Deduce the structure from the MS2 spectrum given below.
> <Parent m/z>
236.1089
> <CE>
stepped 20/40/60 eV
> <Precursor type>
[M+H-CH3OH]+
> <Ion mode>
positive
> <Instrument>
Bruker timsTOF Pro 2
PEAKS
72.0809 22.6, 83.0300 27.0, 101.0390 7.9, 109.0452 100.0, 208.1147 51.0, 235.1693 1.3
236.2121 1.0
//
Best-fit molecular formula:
C14H18FNO3
Please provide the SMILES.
COC(=O)C(C)(C)CNC(=O)Cc1cccc(F)c1
